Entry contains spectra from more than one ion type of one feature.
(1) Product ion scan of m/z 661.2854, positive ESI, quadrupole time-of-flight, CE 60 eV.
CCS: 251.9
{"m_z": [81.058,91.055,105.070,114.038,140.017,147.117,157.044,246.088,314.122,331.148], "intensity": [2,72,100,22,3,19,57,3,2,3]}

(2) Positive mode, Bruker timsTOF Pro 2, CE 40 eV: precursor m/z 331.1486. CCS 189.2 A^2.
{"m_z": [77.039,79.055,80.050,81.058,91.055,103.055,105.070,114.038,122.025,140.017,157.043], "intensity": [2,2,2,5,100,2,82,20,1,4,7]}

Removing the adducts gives 330.1391 from 661.2854 as [2M+H]+; 330.1413 from 331.1486 as [M+H]+.
Formula	C18H22N2O2S
Fragments	from the [M+H]+ precursor, 157.043 C6H9N2OS+, 140.017 C6H6NOS+, 114.038 C5H8NS+, 91.055 C7H7+
Smiles	CCC(C)C(C(=O)Nc1cc(C(N)=O)sc1C)c1ccccc1
Name	5-methyl-4-(3-methyl-2-phenylpentanamido)thiophene-2-carboxamide
